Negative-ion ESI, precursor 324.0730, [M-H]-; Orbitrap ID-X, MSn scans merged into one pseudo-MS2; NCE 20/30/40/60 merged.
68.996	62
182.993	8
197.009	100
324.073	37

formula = C12H15ClF3N3O2
smiles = Cc1c(Cl)c(C(F)(F)F)nn1CC(=O)NCC1CCCO1
